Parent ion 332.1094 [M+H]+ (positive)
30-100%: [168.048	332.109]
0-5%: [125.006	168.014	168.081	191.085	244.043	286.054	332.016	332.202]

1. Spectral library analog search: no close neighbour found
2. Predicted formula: C13H21N3O3S2
3. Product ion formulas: 168.048 C8H10NOS+
4. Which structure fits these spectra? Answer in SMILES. Cc1csc(C(=O)NCCN2CCN(S(C)(=O)=O)CC2)c1
5. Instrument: Orbitrap ID-X
6. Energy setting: 20% (normalized)
